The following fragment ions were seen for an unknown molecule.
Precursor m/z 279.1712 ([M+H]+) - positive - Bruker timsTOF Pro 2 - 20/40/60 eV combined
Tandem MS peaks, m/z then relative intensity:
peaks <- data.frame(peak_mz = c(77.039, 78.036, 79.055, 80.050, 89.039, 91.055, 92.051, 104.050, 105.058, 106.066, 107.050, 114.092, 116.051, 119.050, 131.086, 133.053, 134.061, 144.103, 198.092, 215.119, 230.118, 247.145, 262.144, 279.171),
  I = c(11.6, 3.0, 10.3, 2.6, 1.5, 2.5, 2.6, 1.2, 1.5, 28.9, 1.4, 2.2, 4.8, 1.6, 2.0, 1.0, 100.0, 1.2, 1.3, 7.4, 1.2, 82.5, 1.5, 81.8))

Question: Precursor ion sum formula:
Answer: C15H23N2O3+
Question: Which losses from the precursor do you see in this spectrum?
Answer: CH4O (methanol) to 247.145
Question: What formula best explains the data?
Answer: C15H22N2O3
Question: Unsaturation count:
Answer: 6
Question: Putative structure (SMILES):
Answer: COCC1CC(OC)CN1Cc1cccc(C(N)=O)c1
